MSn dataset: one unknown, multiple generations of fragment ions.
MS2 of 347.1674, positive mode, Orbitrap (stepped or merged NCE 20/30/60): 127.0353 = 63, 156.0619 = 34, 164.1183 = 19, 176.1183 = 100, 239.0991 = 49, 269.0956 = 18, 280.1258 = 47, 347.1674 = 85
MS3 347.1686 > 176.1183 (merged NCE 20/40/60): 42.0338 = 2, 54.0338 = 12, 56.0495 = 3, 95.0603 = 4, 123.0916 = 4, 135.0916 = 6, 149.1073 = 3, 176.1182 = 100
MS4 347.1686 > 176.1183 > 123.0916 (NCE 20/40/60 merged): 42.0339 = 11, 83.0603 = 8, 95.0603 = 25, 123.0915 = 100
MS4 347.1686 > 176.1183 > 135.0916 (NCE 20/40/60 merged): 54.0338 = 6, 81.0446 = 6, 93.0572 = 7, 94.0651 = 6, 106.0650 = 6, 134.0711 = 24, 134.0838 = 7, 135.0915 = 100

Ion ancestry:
C18H21F2N4O+ -(C8H7F2NO)-> C10H14N3+ -(C3H3N)-> C7H11N2+
C18H21F2N4O+ -(C8H7F2NO)-> C10H14N3+ -(C2H3N)-> C8H11N2+
adduct: [M+H]+
formula: C18H20F2N4O
smiles: O=C(CN1CCn2nc(C3CC3)cc2C1)NCc1cc(F)cc(F)c1
